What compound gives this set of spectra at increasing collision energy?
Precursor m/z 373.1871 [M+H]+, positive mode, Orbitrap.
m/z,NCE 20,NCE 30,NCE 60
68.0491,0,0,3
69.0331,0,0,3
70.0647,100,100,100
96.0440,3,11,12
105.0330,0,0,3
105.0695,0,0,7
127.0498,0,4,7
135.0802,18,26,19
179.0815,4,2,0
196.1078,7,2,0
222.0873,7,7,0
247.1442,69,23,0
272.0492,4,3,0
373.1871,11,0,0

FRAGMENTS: 247.1442 C14H19N2O2+, 135.0802 C9H11O+, 96.0440 C5H6NO+, 70.0647 C4H8N+
FORMULA: C19H24N4O4
SMILES: COc1ccc(CCNC(=O)N2CCC(Oc3nccnc3OC)C2)cc1
